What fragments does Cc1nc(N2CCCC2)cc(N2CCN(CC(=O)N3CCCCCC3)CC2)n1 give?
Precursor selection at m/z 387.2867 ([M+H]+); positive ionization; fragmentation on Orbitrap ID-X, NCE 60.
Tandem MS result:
82.0650 [4] C5H8N+
121.0759 [3] C7H9N2+
164.1182 [2] C9H14N3+
179.1290 [13] C9H15N4+
191.1290 [5] C10H15N4+
203.1289 [2] C11H15N4+
205.1447 [100] C11H17N4+
231.1605 [19] C13H19N4+
260.1868 [7] C14H22N5+
